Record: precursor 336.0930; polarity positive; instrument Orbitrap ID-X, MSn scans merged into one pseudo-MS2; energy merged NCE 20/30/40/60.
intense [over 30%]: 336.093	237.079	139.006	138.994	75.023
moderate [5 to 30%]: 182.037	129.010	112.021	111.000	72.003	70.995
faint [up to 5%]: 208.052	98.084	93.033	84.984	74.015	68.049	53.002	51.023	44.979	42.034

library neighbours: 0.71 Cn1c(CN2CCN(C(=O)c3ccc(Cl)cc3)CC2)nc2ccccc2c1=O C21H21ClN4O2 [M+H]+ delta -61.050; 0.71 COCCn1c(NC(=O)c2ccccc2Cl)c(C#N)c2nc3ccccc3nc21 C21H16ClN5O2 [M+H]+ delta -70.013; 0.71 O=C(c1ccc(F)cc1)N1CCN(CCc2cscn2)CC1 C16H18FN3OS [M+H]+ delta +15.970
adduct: [M+H]+
candidate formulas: C16H18ClN3OS (-0.6 ppm), C12H8F3N9 (+0.7 ppm), C12H17NO10 (+1.4 ppm), C11H21ClF2NO4P (-2.3 ppm); 36 CHNOPSFCl formulas within 5 ppm
formula: C16H18ClN3OS
smiles: Cc1csc(CN2CCN(C(=O)c3cccc(Cl)c3)CC2)n1
